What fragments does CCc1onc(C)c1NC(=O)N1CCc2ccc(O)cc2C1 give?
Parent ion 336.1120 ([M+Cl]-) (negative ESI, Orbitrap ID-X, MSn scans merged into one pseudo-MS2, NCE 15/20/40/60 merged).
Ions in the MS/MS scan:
BIG PEAKS	300.135 [C16H18N3O3-] 138.067 [C6H8N3O-] 109.041 [C5H5N2O-]
MID-SIZE PEAKS	68.014 [C3H2NO-] 50.003 [C3N-]
SMALL PEAKS	164.047 [C7H6N3O2-] 121.066 [C8H9O-] 93.009 [C4HN2O-] 80.038 [C4H4N2-] 65.998 [C3NO-] 65.014 [C3HN2-] 41.998 [CNO-]
